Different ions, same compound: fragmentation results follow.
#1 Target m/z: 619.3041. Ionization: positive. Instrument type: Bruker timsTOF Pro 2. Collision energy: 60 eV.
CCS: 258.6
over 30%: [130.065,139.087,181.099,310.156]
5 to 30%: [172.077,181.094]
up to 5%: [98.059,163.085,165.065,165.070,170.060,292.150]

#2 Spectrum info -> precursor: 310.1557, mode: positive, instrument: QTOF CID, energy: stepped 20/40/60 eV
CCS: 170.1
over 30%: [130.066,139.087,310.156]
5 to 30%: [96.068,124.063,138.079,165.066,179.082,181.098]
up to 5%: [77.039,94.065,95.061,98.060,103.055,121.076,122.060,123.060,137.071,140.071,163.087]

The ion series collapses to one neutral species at 309.1484 from 619.3041 as [2M+H]+, 309.1484 from 310.1557 as [M+H]+.
FORMULA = C18H19N3O2
FRAGMENTS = from the [2M+H]+ precursor, 310.156 C18H20N3O2+, 181.099 C9H13N2O2+, 172.077 C11H10NO+, 139.087 C7H11N2O+, 130.065 C9H8N+
SMILES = [nH]1cc(CCC(=O)Nc2cn(C)c(=O)cc2C)c2ccccc12
NAME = N-(1,4-dimethyl-6-oxo-1,6-dihydropyridin-3-yl)-3-(1H-indol-3-yl)propanamide
